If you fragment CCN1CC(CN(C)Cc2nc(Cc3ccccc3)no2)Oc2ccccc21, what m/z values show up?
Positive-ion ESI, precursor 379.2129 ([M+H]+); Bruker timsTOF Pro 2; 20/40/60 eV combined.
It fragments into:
Mz: [84.081,120.045,148.076,174.091,175.099,176.106,219.150,379.213]
h: [1000,61,156,43,98,53,537,666]
annotation: ["C5H10N+","C7H6NO+","C9H10NO+","C11H12NO+","C9H11N4+","C11H14NO+","C13H19N2O+","C22H27N4O2+"]
